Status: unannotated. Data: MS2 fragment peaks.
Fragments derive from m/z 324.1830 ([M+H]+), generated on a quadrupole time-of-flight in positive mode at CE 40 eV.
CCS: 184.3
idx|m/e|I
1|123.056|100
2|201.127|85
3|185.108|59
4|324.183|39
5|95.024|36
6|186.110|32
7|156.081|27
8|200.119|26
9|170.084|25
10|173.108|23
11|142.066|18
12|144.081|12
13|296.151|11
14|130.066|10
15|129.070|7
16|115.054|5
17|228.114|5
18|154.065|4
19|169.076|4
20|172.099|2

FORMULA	C18H21N5O
SMILES	CCn1cc(C(=O)NCc2cc(N(C)C)nc3ccccc23)cn1
